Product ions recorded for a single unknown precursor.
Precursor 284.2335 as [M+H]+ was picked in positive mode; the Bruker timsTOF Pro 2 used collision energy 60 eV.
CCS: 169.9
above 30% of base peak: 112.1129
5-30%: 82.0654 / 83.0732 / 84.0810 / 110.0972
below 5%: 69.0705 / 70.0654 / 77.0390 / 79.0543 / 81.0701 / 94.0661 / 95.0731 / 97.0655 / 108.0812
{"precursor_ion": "C15H30N3O2+", "diagnostic_ions": "84.0810 = tetrahydropyridinium (piperidine type)", "formula": "C15H29N3O2", "smiles": "CN1CCC(CN(C)C(=O)NCCC2CCCO2)CC1"}
